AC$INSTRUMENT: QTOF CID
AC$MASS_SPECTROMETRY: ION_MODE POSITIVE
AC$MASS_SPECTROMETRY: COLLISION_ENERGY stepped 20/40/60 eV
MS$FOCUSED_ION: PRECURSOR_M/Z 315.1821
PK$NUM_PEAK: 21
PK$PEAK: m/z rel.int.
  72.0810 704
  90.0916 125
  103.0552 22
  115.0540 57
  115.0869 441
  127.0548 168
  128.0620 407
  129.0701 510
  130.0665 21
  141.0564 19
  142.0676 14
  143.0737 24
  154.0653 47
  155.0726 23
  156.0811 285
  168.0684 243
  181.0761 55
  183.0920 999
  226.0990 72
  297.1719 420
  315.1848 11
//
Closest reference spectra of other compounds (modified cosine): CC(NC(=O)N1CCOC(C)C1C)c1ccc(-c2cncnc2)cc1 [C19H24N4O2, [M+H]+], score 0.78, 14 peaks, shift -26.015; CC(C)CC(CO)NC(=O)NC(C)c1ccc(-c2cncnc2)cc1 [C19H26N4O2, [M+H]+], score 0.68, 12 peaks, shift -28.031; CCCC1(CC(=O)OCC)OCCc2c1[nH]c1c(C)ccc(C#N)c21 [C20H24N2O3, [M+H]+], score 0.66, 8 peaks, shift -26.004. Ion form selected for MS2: [M+H]+. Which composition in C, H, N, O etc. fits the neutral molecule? C17H22N4O2. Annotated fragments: 297.1719 C17H21N4O+, 183.0920 C12H11N2+, 168.0684 C11H8N2+, 115.0869 C5H11N2O+, 72.0810 C4H10N+. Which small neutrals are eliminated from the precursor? H2O (water) to 297.1719. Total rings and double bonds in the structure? 9. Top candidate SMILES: CC(NC(=O)NCC(C)(C)O)c1ccc(-c2cncnc2)cc1.
